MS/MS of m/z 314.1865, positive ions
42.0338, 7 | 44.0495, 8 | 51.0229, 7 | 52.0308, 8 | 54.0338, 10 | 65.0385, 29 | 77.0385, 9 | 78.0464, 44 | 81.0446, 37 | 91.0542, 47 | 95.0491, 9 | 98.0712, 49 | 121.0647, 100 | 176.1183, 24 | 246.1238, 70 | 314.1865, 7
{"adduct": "[M+H]+", "neutral_mass": "313.1790", "candidate_formulas": "C10H25ClFN7O (-0.3 ppm), C18H23N3O2 (+0.6 ppm), C12H29Cl2N5 (-2.5 ppm); 13 CHNOPSFCl formulas within 5 ppm", "formula": "C18H23N3O2", "diagnostic_ions": "91.0542 = benzyl/tropylium; 77.0385 = phenyl", "smiles": "C1CCCC1n1ncc(NC(=O)Cc2cccc(OC)c2)c1C", "instrument": "Orbitrap ID-X, MSn scans merged into one pseudo-MS2", "collision_energy": "NCE 20/30/40/60 merged"}
